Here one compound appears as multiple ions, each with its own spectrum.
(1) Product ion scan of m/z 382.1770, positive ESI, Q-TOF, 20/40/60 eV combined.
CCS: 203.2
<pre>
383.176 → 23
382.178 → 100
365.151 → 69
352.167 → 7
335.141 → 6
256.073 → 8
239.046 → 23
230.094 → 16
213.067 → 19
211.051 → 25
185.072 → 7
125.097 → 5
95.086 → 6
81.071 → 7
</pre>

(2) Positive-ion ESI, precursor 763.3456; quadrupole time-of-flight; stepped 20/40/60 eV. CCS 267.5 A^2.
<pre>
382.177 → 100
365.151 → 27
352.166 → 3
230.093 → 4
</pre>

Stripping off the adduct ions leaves 381.1697 from 382.1770 as [M+H]+, 381.1692 from 763.3456 as [2M+H]+.
What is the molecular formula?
C21H23N3O4
Annotate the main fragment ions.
from the [M+H]+ precursor, 365.151 C21H21N2O4+; 239.046 C13H7N2O3+; 230.094 C12H12N3O2+; 213.067 C12H9N2O2+; 211.051 C12H7N2O2+
Elucidated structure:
c1ccc(C(N)=O)cc1Oc1ccc(NC(=O)C2(C3CC3)CCOCC2)cn1
What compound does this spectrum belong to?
N-[6-(3-carbamoylphenoxy)pyridin-3-yl]-4-cyclopropyloxane-4-carboxamide
